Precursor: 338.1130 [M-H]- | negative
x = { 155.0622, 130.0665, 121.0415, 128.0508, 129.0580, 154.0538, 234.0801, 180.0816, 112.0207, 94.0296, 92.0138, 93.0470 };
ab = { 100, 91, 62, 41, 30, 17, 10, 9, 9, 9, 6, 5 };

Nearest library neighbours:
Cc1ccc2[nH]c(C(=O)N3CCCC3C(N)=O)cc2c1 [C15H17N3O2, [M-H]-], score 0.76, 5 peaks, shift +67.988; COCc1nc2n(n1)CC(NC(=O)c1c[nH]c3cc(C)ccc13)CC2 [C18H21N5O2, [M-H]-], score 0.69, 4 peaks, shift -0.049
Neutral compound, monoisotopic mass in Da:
339.1195
Which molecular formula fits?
C16H16F3N3O2
Detected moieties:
amide; benzene ring; indole; pyrrolidine; trifluoromethyl
Canonical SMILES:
c1cc(C)cc2[nH]c(C(=O)N3CC(C(N)=O)C(C(F)(F)F)C3)cc12
Instrument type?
Bruker timsTOF Pro 2
Energy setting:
60 eV
CCS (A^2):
172.8
